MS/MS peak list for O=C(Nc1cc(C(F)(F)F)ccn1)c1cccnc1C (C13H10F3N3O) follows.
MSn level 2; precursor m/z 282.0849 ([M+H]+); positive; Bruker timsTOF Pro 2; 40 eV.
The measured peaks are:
+++ [> 30 %]: 92.050; 120.045 [C7H6NO+]; 163.048 [C6H6F3N2+]
++ [5–30 %]: 94.066; 146.022 [C6H3F3N+]
+ [≤ 5 %]: 237.065; 265.059 [C13H8F3N2O+]; 189.027 [C7H4F3N2O+]; 78.034; 65.040
